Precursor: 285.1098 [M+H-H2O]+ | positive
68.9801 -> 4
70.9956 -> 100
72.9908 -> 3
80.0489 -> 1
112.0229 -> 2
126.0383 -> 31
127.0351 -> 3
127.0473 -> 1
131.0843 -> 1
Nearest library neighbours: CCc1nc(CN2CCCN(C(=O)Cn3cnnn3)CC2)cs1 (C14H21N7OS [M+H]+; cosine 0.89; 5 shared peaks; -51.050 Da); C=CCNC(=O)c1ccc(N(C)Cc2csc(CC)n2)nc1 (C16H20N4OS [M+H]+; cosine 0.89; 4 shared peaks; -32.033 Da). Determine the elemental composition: C13H22N2O2S2. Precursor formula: C13H21N2OS2+. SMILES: CCc1nc(CS(=O)C(C)C(=O)NCC(C)C)cs1. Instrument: Bruker timsTOF Pro 2. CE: 60 eV. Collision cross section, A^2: 162.8.
